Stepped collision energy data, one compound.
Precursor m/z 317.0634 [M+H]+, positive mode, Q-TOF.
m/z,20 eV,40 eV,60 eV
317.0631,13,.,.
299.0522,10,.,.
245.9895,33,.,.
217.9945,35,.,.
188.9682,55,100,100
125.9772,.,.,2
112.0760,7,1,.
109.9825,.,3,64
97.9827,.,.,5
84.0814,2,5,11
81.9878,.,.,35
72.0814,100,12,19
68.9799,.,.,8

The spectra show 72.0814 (C4H10N+) as the strongest signal at low energy, with 188.9682 (C6H5O3S2+) taking its place at high energy.
formula	C12H16N2O4S2
smiles	CS(=O)(=O)c1cc(C(=O)NCC(=O)N2CCCC2)cs1
